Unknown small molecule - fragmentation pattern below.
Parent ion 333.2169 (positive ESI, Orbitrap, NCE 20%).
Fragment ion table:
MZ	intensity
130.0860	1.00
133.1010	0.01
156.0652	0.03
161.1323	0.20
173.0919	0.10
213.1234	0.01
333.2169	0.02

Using [M+H]+, the arithmetic 333.2169 - 1.0073 gives 332.2096 Da for M.
Exam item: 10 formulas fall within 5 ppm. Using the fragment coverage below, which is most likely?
C19H28N2O3 -1.1 ppm, 100%
C13H29N6O2P +2.0 ppm, 89%
C12H25FN8O2 +3.5 ppm, 89%
C16H29FN2O4 -4.6 ppm, 84%
Of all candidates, C19H28N2O3 explains the product ions best (-1.1 ppm, RDBE 7).
My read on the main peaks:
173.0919 C7H13N2O3+, loss of C12H16
161.1323 C12H17+, loss of C7H12N2O3
156.0652 C7H10NO3+, loss of C12H19N
130.0860 C6H12NO2+, loss of C13H17NO
Matched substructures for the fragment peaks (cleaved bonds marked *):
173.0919 *NC(=O)N1CC2COCC(C1)O2
161.1323 *C(CC)c1ccc(C(C)C)cc1
156.0652 *C(=O)N1CC2COCC(C1)O2
130.0860 *N1CC2COCC(C1)O2
These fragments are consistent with N-{1-[4-(propan-2-yl)phenyl]propyl}-3,9-dioxa-7-azabicyclo[3.3.1]nonane-7-carboxamide, C19H28N2O3 (CCC(NC(=O)N1CC2COCC(C1)O2)c1ccc(C(C)C)cc1).
